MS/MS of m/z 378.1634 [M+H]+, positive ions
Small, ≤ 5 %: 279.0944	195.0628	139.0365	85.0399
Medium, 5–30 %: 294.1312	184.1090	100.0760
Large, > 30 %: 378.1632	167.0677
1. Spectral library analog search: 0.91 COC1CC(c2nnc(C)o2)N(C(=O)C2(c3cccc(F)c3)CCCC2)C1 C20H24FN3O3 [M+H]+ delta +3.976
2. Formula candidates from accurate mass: C14H25ClFN7S (-0.9 ppm), C19H21F2N3O3 (+2.7 ppm), C14H30ClF2N3S2 (+6.2 ppm), C14H30ClFNO5P (+7.2 ppm), C9H25F2N9OS2 (-8.0 ppm); 94 CHNOPSFCl formulas within 10 ppm
3. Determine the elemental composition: C19H21F2N3O3
4. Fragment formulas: 294.1312 C16H18F2NO2+; 167.0677 C10H9F2+; 100.0760 C5H10NO+; 85.0399 C3H5N2O+
5. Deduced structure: c1(F)cc(F)ccc1C1(C(=O)N2CC(OC)CC2c2nnc(C)o2)CCC1
6. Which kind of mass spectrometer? Bruker timsTOF Pro 2
7. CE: 20 eV
8. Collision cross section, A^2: 182.7
